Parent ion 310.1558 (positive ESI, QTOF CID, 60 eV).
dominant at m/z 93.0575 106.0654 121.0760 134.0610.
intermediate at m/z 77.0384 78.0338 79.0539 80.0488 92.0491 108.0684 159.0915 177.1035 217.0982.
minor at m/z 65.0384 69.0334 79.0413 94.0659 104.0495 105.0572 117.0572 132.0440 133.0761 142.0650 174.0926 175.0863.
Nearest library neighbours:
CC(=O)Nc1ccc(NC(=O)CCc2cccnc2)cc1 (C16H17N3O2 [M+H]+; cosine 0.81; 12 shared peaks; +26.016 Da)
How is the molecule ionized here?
[M+H]+
Which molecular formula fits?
C18H19N3O2
What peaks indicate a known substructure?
77.0384 = phenyl
rdbe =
11
Anyone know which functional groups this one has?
amide; lactam; benzene ring; pyridine
Structure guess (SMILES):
O=C(CCc1cccnc1)Nc1ccc(N2CCCC2=O)cc1
